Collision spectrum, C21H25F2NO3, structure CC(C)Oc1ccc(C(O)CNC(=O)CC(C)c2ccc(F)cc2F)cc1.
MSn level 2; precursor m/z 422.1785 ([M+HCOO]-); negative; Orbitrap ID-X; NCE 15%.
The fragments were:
  mass/charge  Relative [%]    Annotation
     356.1684            18
     192.0837             3
     178.0678            16     C10H9FNO-
      44.9980           100
